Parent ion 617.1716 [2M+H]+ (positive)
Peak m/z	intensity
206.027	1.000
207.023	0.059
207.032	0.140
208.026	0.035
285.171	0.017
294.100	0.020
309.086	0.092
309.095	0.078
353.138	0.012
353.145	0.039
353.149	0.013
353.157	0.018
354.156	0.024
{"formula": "C14H16N2O4S", "smiles": "CC(C(=O)O)N(C)C(=O)c1ccc2c(c1)NC(=O)CCS2", "instrument": "Bruker timsTOF Pro 2", "collision_energy": "40 eV", "ccs": "234.9"}
